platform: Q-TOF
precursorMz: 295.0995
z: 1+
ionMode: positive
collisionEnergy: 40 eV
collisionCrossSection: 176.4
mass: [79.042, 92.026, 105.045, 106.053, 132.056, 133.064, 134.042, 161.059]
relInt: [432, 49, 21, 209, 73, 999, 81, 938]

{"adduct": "[M+H]+", "formula": "C16H11FN4O", "precursor_ion": "C16H12FN4O+", "name": "3-fluoro-4-{[3-(1H-1,2,4-triazol-1-yl)phenoxy]methyl}benzonitrile", "smiles": "N#Cc1ccc(COc2cccc(-n3cncn3)c2)c(F)c1"}
